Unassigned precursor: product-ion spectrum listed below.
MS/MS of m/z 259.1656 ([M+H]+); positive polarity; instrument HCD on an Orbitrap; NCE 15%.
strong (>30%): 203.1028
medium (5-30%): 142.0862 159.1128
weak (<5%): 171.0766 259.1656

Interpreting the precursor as [M+H]+ gives M = 259.1656 - 1.0073, i.e. 258.1583 Da.
Q: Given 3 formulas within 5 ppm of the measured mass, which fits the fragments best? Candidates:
C12H22N2O4 +1.4 ppm, 100%
C13H18N6 -3.8 ppm, 0%
C15H21F3 -4.7 ppm, 0%
No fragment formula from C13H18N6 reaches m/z 142.0862, yet C12H22N2O4 explains it as C7H12NO2+.
Formula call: C12H22N2O4 | +1.4 ppm | RDBE 3
Product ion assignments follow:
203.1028 C8H15N2O4+, loss of butene (C4H8)
171.0766 C7H11N2O3+, loss of C5H12O
159.1128 C7H15N2O2+, loss of C5H8O2 (Boc group as isobutene + CO2)
142.0862 C7H12NO2+, loss of C5H11NO2
Pieces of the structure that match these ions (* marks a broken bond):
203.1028 *OC(=O)NC1CCNCC1C(=O)OC
159.1128 *NC1CCNCC1C(=O)OC
142.0862 *C1CCNCC1C(=O)OC
Compound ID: trans-4-Boc-Amino-piperidine-3-carboxylic acid methyl ester; molecular formula C12H22N2O4; SMILES O=C(NC1CCNCC1C(=O)OC)OC(C)(C)C
